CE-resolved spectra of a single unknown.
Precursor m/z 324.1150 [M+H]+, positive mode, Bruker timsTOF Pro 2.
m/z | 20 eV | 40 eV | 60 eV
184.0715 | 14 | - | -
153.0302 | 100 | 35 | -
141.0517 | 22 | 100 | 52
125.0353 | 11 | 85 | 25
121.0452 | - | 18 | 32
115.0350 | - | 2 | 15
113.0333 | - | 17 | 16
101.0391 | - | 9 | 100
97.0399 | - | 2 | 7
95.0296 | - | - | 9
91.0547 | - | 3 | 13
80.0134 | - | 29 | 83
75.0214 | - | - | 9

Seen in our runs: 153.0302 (C6H5N2O3+) tops the low-energy scan, 101.0391 (C8H5+) tops the high-energy scan.
Question: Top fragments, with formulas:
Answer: 184.0715 C7H10N3O3+, 153.0302 C6H5N2O3+, 141.0517 C8H7F2+, 121.0452 C8H6F+, 115.0350 C6H5F2+, 113.0333 C4H5N2O2+, 101.0391 C8H5+, 91.0547 C7H7+
Question: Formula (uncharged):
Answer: C15H15F2N3O3
Question: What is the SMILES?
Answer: CC(c1ccc(F)c(F)c1)N(C)C(=O)Cn1[nH]c(=O)ccc1=O
